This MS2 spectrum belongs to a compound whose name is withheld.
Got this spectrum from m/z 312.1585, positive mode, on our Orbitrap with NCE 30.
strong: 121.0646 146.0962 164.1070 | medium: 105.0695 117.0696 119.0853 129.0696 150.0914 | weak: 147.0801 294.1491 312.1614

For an [M+H]+ ion, the uncharged species has mass 312.1585 - 1.0073 = 311.1512 Da.
Note: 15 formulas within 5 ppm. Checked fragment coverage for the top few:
C14H22ClN5O -0.2 ppm, 99%
C13H22N5O2P +0.4 ppm, 99%
C19H21NO3 -3.0 ppm, 100%
Most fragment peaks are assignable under C19H21NO3, so it is kept (-3.0 ppm, RDBE 10).
Fragment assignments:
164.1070 C10H14NO+, loss of C9H8O2
146.0962 C10H12N+, loss of C9H10O3
129.0696 C10H9+, loss of C9H13NO3
121.0646 C8H9O+, loss of C11H13NO2; methoxybenzyl
119.0853 C9H11+, loss of C10H11NO3
117.0696 C9H9+, loss of C10H13NO3
105.0695 C8H9+, loss of C11H13NO3
Putative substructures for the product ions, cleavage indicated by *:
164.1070 *NCC1Cc2ccccc2CO1
121.0646 *Cc1ccc(OC)cc1
105.0695 *Cc1ccccc1C*
Solution: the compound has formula C19H21NO3 and SMILES COc1ccc(CC(=O)NCC2Cc3ccccc3CO2)cc1.
